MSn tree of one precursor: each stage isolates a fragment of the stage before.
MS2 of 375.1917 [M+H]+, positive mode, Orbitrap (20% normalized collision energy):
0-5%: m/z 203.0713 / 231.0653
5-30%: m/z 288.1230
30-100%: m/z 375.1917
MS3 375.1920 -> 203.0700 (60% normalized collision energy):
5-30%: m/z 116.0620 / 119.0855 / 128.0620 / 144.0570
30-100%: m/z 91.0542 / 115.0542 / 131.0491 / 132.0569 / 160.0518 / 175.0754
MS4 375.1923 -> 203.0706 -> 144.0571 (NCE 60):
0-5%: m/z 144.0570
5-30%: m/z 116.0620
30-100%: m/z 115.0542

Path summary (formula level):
C20H27N2O5+ -(C8H16N2O2)-> C12H11O3+ -(C2H3O2)-> C10H8O+
{"formula": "C20H26N2O5", "smiles": "Cc1c(CC(=O)NCCCN2CCOCC2)c(=O)oc2c(C)c(O)ccc12"}
